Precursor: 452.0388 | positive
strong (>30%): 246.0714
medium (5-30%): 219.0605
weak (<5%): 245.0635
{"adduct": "[M+H]+", "neutral_mass": "451.0317", "candidate_formulas": "C14H17ClF3NO8S (-0.1 ppm), C18H12ClF2N5O3S (-0.5 ppm), C21H11ClFN5O2S (+2.0 ppm), C23H9ClF3N3O2 (-4.5 ppm), C23H10N5O2PS (+5.0 ppm); 179 CHNOPSFCl formulas within 5 ppm", "formula": "C18H12ClF2N5O3S", "precursor_ion": "C18H13ClF2N5O3S+", "smiles": "COc1ncc(Cl)cc1S(=O)(=O)Nc1ccc(F)c(C#Cc2cnc(N)nc2)c1F", "name": "GCN2iB", "instrument": "Orbitrap ID-X", "collision_energy": "NCE 45"}
